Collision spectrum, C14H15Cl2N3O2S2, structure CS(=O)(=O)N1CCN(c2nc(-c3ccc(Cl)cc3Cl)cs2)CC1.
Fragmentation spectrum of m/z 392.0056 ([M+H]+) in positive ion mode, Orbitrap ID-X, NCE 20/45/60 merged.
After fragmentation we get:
```text
1) 68.049 4
2) 125.023 15
3) 126.027 6
4) 153.055 24
5) 154.058 15
6) 167.980 6
7) 201.941 8
8) 202.948 3
9) 229.959 35
10) 242.967 5
11) 243.962 80
12) 244.970 100
13) 256.970 73
14) 257.978 13
15) 270.986 18
16) 278.051 3
17) 392.005 90
```
